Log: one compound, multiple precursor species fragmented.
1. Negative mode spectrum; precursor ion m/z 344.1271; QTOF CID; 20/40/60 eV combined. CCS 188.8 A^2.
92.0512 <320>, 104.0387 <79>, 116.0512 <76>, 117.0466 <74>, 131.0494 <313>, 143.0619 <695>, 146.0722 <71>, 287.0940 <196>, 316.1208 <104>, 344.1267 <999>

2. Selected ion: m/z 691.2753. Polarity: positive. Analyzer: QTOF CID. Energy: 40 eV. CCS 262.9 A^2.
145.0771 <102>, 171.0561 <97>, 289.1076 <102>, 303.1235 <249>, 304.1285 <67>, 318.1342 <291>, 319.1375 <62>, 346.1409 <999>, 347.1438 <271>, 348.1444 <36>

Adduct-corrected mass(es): 345.1344 from 344.1271 as [M-H]-, 345.1340 from 691.2753 as [2M+H]+.
1. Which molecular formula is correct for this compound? C18H15N7O
2. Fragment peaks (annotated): from the [2M+H]+ precursor, 346.1409 C18H16N7O+, 171.0561 C10H7N2O+, 145.0771 C9H9N2+
3. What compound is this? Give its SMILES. Cn1nnnc1-c1cccc(NC(=O)c2cnn(-c3ccccc3)c2)c1
4. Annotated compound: N-[3-(1-methyl-1H-1,2,3,4-tetrazol-5-yl)phenyl]-1-phenyl-1H-pyrazole-4-carboxamide
